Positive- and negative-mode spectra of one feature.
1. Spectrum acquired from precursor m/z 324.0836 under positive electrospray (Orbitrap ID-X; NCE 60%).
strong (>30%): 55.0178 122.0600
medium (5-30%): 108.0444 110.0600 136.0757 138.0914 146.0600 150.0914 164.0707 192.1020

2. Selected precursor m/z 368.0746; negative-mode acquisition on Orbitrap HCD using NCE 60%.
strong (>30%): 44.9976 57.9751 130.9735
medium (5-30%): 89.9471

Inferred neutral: 323.0763 from 324.0836 as [M+H]+, 323.0764 from 368.0746 as [M+HCOO]-
Formula: C14H17N3O2S2
Fragments: from the [M+H]+ precursor, 192.1020 C11H14NO2+, 164.0707 C9H10NO2+, 122.0600 C7H8NO+, 110.0600 C6H8NO+, 55.0178 C3H3O+
Smiles: CCOc1ccc(NC(=O)CCSc2nnc(C)s2)cc1
Name: N-(4-ethoxyphenyl)-3-[(5-methyl-1,3,4-thiadiazol-2-yl)sulfanyl]propanamide
